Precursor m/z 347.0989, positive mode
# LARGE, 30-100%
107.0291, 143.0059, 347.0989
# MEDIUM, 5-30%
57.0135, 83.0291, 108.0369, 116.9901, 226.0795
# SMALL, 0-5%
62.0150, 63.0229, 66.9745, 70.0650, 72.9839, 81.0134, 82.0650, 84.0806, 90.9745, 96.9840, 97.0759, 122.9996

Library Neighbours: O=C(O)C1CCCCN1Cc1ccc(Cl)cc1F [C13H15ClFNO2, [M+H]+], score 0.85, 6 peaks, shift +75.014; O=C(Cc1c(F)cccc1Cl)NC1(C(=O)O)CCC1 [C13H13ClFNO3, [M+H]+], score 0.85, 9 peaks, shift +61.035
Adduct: [M+H]+
Formula: C15H20ClFN2O2S
Precursor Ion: C15H21ClFN2O2S+
Rdbe: 6
Groups: tertiary amine, sulfonamide, benzene ring, piperidine, aryl fluoride, aryl chloride
Smiles: O=S(=O)(NC1CCCN(Cc2c(F)cccc2Cl)C1)C1CC1
Name: N-{1-[(2-chloro-6-fluorophenyl)methyl]piperidin-3-yl}cyclopropanesulfonamide
Instrument: Orbitrap ID-X, MSn scans merged into one pseudo-MS2
Collision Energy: NCE 20/40/45/60 merged
